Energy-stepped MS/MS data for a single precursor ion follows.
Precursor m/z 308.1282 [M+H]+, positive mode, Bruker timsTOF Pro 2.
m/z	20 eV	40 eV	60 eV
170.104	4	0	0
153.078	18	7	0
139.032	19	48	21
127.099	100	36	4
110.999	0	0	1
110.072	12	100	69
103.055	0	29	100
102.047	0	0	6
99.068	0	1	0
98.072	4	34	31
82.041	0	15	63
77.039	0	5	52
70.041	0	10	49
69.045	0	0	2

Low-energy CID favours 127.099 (C5H11N4+), whereas high-energy CID favours 103.055 (C8H7+).
{"fragments": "153.078 C6H9N4O+, 139.032 C8H8Cl+, 127.099 C5H11N4+, 110.072 C5H8N3+, 103.055 C8H7+, 98.072 C4H8N3+, 82.041 C3H4N3+, 77.039 C6H5+", "formula": "C14H18ClN5O", "smiles": "CCn1ncnc1CNC(=O)NC(C)c1ccc(Cl)cc1"}
